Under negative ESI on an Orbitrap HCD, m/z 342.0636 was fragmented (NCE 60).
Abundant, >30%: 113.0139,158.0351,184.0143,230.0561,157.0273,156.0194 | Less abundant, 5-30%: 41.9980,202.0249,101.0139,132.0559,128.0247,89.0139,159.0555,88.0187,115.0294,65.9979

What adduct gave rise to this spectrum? [M-H]-
Monoisotopic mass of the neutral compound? 343.0724
Possible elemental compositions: C13H18ClF3NO2P (-2.0 ppm), C15H13ClF3N3O (+2.8 ppm), C8H15F5N3O4P (-3.4 ppm), C17H14ClN3O3 (-4.4 ppm); 45 CHNOPSFCl formulas within 5 ppm
Which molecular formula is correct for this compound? C17H14ClN3O3
Assigned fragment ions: 184.0143 C9H2N3O2-; 158.0351 C8H4N3O-; 113.0139 C7HN2-
SMILES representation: CCOC(=O)c1cnn2ccc(NC(=O)c3ccccc3Cl)cc12
